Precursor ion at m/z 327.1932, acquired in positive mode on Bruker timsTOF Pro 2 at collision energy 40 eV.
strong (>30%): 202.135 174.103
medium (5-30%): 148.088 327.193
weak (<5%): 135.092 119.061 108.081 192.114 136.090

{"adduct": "[M+H]+", "formula": "C17H22N6O", "groups": "amide; aniline nitrogen; piperidine; pyrazole; pyrimidine", "smiles": "CNC(=O)c1ccn(C2CCCN(c3ccnc(C4CC4)n3)C2)n1"}
